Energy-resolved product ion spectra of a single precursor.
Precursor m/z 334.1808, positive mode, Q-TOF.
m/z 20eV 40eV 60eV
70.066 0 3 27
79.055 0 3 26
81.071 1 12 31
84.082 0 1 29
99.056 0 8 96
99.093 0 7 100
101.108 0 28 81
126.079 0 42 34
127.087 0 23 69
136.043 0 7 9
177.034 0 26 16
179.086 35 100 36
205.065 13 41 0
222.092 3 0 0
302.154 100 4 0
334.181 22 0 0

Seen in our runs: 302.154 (C13H24N3O3S+) tops the low-energy scan, 99.093 (C5H11N2+) tops the high-energy scan.
Question: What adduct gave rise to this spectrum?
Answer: [M+H]+
Question: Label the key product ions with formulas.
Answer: 302.154 C13H24N3O3S+, 205.065 C7H13N2O3S+, 127.087 C6H11N2O+, 126.079 C6H10N2O+, 101.108 C5H13N2+, 99.093 C5H11N2+, 99.056 C4H7N2O+, 84.082 C5H10N+
Question: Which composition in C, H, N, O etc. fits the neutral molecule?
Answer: C14H27N3O4S
Question: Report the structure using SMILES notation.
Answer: COC1(C(C)NC(=O)N2CCCN(S(C)(=O)=O)CC2)CCC1
Question: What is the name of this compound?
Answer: 4-methanesulfonyl-N-[1-(1-methoxycyclobutyl)ethyl]-1,4-diazepane-1-carboxamide
